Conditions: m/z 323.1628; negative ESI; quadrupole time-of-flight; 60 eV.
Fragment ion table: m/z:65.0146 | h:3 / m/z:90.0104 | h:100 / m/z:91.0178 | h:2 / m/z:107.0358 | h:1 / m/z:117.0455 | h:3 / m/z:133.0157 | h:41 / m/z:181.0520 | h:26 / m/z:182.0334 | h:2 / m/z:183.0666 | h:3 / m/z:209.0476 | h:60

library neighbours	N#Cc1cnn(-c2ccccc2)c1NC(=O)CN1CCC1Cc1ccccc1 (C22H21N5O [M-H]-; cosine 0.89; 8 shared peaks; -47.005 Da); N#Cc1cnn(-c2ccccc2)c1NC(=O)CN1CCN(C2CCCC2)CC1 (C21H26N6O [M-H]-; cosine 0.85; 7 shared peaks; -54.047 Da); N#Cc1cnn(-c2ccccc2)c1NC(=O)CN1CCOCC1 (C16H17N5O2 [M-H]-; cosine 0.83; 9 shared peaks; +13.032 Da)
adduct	[M-H]-
formula	C17H20N6O
groups	amide, tertiary amine, nitrile, benzene ring, piperazine, pyrazole
smiles	CN1CCN(CC(=O)Nc2c(C#N)cnn2-c2ccccc2)CC1
